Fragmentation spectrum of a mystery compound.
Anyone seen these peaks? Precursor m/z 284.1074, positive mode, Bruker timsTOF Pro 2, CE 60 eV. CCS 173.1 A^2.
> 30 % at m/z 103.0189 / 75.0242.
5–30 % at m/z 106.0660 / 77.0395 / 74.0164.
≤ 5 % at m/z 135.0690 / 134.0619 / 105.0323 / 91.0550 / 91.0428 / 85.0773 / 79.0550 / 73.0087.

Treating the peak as [M+H]+ leaves a neutral of 284.1074 - 1.0073 = 283.1001 Da.
Elemental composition C12H17N3O3S (+3.7 ppm, RDBE 6), picked from 31 formulas within 10 ppm.
Proposed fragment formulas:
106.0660 C7H8N+, loss of C5H10N2O3S
103.0189 C7H3O+, loss of C5H15N3O2S
77.0395 C6H5+, loss of C6H13N3O3S; phenyl
75.0242 C6H3+, loss of C6H15N3O3S
74.0164 C6H2+, loss of C6H16N3O3S
Formula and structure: C12H17N3O3S; CNC(=O)c1ccc(S(=O)(=O)N2CCC(N)C2)cc1
